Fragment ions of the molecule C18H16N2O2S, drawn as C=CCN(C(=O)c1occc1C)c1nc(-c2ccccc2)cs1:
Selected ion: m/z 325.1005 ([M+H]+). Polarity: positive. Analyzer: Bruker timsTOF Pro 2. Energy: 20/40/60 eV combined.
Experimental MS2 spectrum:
strong (>30%): 109.029 325.101
medium (5-30%): 91.055 148.077 203.028 243.059
weak (<5%): 81.034 134.020 135.027 202.020 251.081 284.060
